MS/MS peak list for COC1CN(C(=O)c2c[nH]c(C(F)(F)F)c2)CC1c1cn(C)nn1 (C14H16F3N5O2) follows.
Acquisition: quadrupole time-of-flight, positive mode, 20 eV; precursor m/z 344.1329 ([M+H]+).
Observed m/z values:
108.069 4
123.092 5
124.076 3
126.092 6
162.017 13
183.124 100
209.104 6
344.134 51
Ion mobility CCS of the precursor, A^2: 175.6
